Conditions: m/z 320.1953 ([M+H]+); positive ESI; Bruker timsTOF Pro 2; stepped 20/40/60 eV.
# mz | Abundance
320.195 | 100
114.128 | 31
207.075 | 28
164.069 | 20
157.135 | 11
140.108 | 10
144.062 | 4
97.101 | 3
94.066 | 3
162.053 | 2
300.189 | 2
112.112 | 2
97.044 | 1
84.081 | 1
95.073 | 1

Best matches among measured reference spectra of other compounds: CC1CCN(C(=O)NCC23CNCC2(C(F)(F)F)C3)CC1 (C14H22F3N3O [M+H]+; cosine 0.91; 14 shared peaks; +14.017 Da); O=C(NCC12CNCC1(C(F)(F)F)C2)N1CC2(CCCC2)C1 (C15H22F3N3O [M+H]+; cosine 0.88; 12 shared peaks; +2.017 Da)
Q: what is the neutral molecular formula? C15H24F3N3O
Which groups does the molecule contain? secondary amine; urea; piperidine; pyrrolidine; trifluoromethyl
Structure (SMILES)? CCC1(CC)CN(C(=O)NCC23CNCC2(C(F)(F)F)C3)C1
